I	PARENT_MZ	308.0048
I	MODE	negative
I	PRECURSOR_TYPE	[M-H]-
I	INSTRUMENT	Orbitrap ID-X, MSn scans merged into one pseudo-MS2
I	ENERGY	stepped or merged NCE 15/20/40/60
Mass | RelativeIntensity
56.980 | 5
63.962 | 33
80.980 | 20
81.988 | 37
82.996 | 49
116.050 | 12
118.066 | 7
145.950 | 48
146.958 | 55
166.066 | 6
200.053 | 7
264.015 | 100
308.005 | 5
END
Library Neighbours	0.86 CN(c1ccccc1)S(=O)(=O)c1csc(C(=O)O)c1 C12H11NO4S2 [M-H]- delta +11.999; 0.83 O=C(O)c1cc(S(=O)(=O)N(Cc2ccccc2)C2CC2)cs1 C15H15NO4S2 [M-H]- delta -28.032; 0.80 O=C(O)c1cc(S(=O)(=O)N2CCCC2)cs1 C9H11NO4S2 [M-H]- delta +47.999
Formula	C13H11NO4S2
Fragments	264.015 C12H10NO2S2-, 146.958 C4H3O2S2-, 145.950 C4H2O2S2-, 116.050 C8H6N-, 82.996 C4H3S-, 81.988 C4H2S-, 80.980 C4HS-, 63.962 O2S-
Smiles	O=C(O)c1cc(S(=O)(=O)N2CCc3ccccc32)cs1
